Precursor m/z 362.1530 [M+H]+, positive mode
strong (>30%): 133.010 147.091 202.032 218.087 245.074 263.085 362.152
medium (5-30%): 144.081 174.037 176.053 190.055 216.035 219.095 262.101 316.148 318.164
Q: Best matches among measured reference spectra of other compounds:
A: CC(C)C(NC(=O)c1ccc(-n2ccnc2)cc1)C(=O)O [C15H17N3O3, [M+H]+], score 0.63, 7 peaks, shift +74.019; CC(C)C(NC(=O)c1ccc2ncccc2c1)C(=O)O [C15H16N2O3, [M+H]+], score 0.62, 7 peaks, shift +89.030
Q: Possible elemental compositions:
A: C18H23N3O3S (-0.8 ppm), C21H19F4N (+1.0 ppm), C10H27N5O5S2 (+1.0 ppm), C13H24ClN7OS (+1.6 ppm), C13H18F3N7O2 (-4.7 ppm); 37 CHNOPSFCl formulas within 5 ppm
Q: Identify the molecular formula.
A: C18H23N3O3S
Q: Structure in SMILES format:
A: CCCc1cc(-c2nc(CC(=O)NC(C(=O)O)C(C)C)cs2)ccn1
Q: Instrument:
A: Orbitrap ID-X
Q: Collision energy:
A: stepped or merged NCE 20/45/60
